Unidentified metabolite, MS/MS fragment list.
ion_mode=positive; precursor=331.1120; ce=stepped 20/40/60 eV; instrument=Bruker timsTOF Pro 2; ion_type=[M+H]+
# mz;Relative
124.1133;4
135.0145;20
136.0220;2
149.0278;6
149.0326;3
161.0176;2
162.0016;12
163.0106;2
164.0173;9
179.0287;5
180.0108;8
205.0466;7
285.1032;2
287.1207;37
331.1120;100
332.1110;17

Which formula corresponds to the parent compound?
C17H18N2O3S
Canonical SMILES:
c1nc2ccc(C(=O)N3C(C(=O)O)CC4CCCCC43)cc2s1
